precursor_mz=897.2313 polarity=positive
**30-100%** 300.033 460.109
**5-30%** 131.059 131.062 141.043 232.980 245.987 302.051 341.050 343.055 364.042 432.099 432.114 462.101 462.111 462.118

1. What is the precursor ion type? [2M+Na]+
2. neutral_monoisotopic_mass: 437.1189
3. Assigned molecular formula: C21H20ClN7S
4. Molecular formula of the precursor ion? C42H40Cl2N14NaS2+
5. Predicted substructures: thioether; benzene ring; aryl chloride
6. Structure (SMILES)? Clc1ccccc1-c1nnc(SCc2nnnn2-c2ccccc2)n1C1CCCC1
7. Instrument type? Bruker timsTOF Pro 2
8. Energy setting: 60 eV
9. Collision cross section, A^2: 290.2
